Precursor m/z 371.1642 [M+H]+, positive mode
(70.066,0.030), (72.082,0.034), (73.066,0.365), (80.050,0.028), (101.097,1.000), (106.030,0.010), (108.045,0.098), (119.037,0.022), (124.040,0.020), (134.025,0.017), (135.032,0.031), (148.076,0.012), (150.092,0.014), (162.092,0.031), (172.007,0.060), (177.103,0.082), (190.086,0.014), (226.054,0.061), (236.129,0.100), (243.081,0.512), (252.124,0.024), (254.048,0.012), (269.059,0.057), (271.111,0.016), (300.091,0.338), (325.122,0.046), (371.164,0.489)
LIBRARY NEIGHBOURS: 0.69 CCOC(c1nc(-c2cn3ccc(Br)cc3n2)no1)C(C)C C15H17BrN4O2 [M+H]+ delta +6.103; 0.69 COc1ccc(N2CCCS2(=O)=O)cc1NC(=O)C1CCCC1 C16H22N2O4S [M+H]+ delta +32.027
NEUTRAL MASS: 370.1562
FORMULA: C17H26N2O5S
FRAGMENTS: 300.091 C13H18NO5S+; 243.081 C10H15N2O3S+; 236.129 C13H18NO3+; 101.097 C6H13O+; 73.066 C4H9O+
NAME: 2-ethoxy-N-[2-hydroxy-5-(pyrrolidine-1-sulfonyl)phenyl]-3-methylbutanamide
SMILES: CCOC(C(=O)Nc1cc(S(=O)(=O)N2CCCC2)ccc1O)C(C)C
INSTRUMENT: Bruker timsTOF Pro 2
COLLISION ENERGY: stepped 20/40/60 eV
CCS: 190.9
